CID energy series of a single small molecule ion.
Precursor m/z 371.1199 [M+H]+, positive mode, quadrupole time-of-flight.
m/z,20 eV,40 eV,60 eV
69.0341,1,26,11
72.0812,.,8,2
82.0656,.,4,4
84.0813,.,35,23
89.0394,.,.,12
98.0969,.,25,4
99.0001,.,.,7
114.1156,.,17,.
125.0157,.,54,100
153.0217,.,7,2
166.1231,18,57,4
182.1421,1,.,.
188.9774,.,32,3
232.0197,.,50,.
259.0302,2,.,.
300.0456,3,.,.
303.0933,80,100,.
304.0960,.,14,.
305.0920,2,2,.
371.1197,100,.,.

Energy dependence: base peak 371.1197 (C17H24ClN2O3S+) at low CE -> 125.0157 (C7H6Cl+) at high CE.
What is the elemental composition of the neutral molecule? C17H23ClN2O3S. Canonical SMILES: Cc1cccc(Cl)c1S(=O)(=O)N1CCN(C(=O)C2CC2)CC1(C)C.
